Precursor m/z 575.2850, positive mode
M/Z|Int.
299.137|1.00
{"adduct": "[2M+Na]+", "formula": "C15H20N2O3", "instrument": "Bruker timsTOF Pro 2", "collision_energy": "40 eV", "ccs": "235.5"}
